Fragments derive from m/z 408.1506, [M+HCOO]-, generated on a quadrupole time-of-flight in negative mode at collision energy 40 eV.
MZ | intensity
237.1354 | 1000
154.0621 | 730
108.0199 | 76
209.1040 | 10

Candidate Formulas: C14H20F3N5O3 (+1.6 ppm), C10H22N9O4P (-2.3 ppm), C17H17N9O (-8.8 ppm), C10H25N3O11 (+9.6 ppm); 71 CHNOPSFCl formulas within 10 ppm
Formula: C14H20F3N5O3
Fragments: 237.1354 C11H17N4O2-, 154.0621 C6H8N3O2-, 108.0199 C4H2N3O-
Groups: ester, urea, piperidine, pyrazole, trifluoromethyl
Smiles: CCOC(=O)c1c[nH]n(C2CCN(C(=O)NCC(F)(F)F)CC2)c1=N
